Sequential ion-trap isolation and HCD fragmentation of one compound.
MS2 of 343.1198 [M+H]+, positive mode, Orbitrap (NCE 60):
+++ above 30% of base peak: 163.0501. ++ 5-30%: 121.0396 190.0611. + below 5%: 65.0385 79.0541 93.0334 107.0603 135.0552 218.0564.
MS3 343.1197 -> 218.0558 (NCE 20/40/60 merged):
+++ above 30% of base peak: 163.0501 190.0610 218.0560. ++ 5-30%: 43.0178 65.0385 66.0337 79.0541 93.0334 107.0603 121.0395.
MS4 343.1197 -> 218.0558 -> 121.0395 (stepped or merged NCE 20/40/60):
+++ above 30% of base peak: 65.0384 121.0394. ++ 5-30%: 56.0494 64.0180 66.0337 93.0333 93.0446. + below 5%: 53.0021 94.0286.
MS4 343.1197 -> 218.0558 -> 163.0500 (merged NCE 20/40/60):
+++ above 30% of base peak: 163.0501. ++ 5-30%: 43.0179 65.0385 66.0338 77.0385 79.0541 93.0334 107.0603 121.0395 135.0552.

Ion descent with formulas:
C17H16FN4O3+ -(C7H8FN)-> C10H8N3O3+ -(C4H3NO2)-> C6H5N2O+
C17H16FN4O3+ -(C7H8FN)-> C10H8N3O3+ -(C2HNO)-> C8H7N2O2+
1. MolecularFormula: C17H15FN4O3
2. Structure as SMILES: Cc1ccc(F)c(NC(=O)Cn2cc(-c3nnc(C)o3)ccc2=O)c1
3. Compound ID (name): N-(2-FLUORO-5-METHYLPHENYL)-2-[5-(5-METHYL-1,3,4-OXADIAZOL-2-YL)-2-OXO-1,2-DIHYDROPYRIDIN-1-YL]ACETAMIDE
